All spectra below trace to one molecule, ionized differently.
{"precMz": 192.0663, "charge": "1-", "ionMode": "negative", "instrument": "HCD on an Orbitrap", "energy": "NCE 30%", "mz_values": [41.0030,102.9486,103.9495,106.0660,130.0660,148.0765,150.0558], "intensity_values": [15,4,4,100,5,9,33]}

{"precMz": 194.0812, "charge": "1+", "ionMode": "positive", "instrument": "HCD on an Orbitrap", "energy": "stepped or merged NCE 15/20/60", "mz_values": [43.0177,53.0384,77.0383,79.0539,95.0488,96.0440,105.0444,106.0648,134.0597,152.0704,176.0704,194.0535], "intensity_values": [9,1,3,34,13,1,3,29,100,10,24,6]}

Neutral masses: 193.0736 from 192.0663 as [M-H]-, 193.0739 from 194.0812 as [M+H]+.
Question: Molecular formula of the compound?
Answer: C10H11NO3
Question: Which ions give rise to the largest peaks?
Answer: from the [M-H]- precursor, 150.0558 C8H8NO2-; 148.0765 C9H10NO-; 130.0660 C9H8N-; 106.0660 C7H8N-; 41.0030 C2HO-
Question: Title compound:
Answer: 2-Acetamido-3-methylbenzoic acid
Question: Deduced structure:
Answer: CC(=O)Nc1c(C)cccc1C(=O)O
